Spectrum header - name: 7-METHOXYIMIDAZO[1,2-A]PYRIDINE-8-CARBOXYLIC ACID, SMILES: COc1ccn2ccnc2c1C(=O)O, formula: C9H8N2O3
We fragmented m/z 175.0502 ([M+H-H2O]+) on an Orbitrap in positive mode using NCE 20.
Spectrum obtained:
[119.060 [42] 134.047 [100] 147.055 [85] 149.034 [35] 175.050 [80]]
